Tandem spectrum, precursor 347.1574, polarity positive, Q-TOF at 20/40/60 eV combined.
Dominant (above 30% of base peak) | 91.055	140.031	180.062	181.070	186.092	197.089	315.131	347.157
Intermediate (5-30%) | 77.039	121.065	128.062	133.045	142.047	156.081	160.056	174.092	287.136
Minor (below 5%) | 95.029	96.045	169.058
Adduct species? [M+H]+. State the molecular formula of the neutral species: C19H20F2N2O2. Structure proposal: COC(C(=O)NC1CCN(c2ccc(F)cc2F)C1)c1ccccc1.
